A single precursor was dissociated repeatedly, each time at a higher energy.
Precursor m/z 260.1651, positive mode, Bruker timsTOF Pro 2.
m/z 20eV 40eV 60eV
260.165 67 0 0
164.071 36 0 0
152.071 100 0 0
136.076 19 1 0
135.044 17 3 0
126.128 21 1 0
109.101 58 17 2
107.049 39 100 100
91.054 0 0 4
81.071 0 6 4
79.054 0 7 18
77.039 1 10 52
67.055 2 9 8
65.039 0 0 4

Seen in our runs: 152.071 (C8H10NO2+) tops the low-energy scan, 107.049 (C7H7O+) tops the high-energy scan.
- By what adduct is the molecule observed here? [M+H-H2O]+
- Assigned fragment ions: 164.071 C9H10NO2+; 152.071 C8H10NO2+; 136.076 C8H10NO+; 135.044 C8H7O2+; 126.128 C8H16N+; 109.101 C8H13+; 107.049 C7H7O+; 79.054 C6H7+
- Proposed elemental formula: C16H23NO3
- Compound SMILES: CC(O)(CNC(=O)Cc1cccc(O)c1)C1CCCC1
- Name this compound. N-(2-cyclopentyl-2-hydroxypropyl)-2-(3-hydroxyphenyl)acetamide
